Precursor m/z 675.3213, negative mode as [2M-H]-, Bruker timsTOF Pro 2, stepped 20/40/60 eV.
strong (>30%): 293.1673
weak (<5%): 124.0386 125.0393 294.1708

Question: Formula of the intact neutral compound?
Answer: C17H23FN2O4
Question: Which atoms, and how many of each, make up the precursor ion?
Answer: C34H45F2N4O8-
Question: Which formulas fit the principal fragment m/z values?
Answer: 293.1673 C16H22FN2O2-; 124.0386 C6H6NO2-
Question: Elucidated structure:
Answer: CCC(C(=O)O)C(=O)N1CCN(Cc2cc(F)ccc2OC)CC1
